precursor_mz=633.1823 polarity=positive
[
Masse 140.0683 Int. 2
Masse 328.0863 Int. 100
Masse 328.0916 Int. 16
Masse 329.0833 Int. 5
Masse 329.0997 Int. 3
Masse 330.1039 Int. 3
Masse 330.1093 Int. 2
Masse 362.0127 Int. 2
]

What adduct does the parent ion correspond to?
[2M+Na]+
Monoisotopic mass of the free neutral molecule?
305.0976
What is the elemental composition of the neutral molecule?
C15H13F2N3O2
Which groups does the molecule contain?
amide; methoxy; benzene ring; aryl fluoride
Give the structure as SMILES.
COc1ccc(C(=O)N2CCc3c(F)ccc(F)c3C2)nn1
MS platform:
Bruker timsTOF Pro 2
Which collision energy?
40 eV
CCS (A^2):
236.7
